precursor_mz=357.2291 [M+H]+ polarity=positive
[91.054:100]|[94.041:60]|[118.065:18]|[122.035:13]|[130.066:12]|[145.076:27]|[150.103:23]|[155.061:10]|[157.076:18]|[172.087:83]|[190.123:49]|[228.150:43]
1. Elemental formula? C20H28N4O2
2. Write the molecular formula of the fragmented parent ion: C20H29N4O2+
3. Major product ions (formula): 228.150 C14H18N3+, 190.123 C12H16NO+, 172.087 C10H10N3+, 94.041 C4H4N3+, 91.054 C7H7+
4. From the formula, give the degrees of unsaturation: 9
5. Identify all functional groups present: amide; alcohol; tertiary amine; benzene ring; piperidine; pyrazole
6. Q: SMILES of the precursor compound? CC(C)Cn1cc(NC(=O)C(c2ccccc2)N2CCC(O)CC2)cn1
7. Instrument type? Bruker timsTOF Pro 2
8. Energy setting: 60 eV
9. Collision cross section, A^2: 198.1
